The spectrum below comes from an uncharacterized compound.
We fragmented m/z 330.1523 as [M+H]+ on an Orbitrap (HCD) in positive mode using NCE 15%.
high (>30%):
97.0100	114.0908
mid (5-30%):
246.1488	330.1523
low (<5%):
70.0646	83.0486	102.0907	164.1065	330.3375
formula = C19H23NO2S
groups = amide; benzene ring; thiophene
smiles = O=C(CCc1ccccc1)N(Cc1cccs1)C1CCOCC1
